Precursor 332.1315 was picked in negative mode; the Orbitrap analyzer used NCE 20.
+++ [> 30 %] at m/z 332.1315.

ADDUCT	[M-H]-
NEUTRAL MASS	333.1390
FORMULA	C19H16FN5
